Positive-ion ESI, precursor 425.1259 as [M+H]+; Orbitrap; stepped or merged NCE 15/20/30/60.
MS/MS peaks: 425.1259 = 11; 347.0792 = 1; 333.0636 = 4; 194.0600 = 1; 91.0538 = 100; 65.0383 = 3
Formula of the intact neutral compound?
C23H21ClN2O4
Groups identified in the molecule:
amide; aniline nitrogen; benzene ring; piperazine; aryl chloride
Structure, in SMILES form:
O=C(c1cc(=O)c(OCc2ccccc2)co1)N1CCN(c2cccc(Cl)c2)CC1
